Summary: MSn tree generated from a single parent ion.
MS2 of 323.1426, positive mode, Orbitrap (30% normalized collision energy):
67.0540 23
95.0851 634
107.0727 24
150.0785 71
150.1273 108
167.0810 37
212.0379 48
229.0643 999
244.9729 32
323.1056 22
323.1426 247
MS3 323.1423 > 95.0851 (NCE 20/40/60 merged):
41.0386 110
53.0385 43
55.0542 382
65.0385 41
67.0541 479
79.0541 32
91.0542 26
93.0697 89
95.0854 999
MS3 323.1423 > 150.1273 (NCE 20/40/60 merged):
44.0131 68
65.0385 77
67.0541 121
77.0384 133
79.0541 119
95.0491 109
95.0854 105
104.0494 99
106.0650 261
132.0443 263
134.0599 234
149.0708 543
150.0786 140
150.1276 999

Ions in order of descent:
C16H23N2O3S+ -(C9H12N2O3S)-> C7H11+
- What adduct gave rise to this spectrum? [M+H]+
- Determine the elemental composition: C16H22N2O3S
- Connectivity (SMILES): C1C2CCC1C(NC(=O)c1ccc(N(C)S(C)(=O)=O)cc1)C2
- State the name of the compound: N-bicyclo[2.2.1]hept-2-yl-4-[methyl(methylsulfonyl)amino]benzamide
